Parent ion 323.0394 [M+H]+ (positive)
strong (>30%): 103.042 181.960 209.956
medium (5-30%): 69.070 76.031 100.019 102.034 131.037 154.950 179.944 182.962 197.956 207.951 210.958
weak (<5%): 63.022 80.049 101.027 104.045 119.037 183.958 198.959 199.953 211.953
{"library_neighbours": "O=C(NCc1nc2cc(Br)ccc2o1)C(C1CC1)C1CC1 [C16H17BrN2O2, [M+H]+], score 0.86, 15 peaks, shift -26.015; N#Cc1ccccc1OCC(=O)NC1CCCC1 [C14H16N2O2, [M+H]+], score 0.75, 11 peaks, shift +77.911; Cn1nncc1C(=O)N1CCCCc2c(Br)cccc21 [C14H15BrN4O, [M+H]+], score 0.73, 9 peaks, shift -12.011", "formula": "C14H15BrN2O2", "smiles": "CC(C(=O)NCc1nc2cc(Br)ccc2o1)C1CC1", "instrument": "Bruker timsTOF Pro 2", "collision_energy": "60 eV", "ccs": "168.5"}
